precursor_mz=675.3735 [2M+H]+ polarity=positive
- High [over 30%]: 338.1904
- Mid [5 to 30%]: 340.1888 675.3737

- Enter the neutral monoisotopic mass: 337.1824
- Provide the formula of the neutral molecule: C17H27N3O2S
- Instrument: Bruker timsTOF Pro 2
- Collision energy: 20 eV
- CCS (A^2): 253.9
